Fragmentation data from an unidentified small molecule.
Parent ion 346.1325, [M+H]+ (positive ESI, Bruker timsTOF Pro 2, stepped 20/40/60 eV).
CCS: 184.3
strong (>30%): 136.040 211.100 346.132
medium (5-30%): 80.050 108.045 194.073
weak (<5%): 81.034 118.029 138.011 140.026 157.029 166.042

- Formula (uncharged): C18H20ClN3O2
- In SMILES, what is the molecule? Cc1cc(=O)[nH]cc1C(=O)NCC1CCN(c2ccc(Cl)cc2)C1
